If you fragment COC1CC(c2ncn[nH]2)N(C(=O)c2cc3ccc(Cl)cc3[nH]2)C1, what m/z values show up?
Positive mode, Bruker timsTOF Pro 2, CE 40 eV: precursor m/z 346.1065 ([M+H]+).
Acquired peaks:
strong (>30%): 178.0055 169.1086
medium (5-30%): 137.0824 150.0107 96.0560 100.0761 120.0559 70.0404
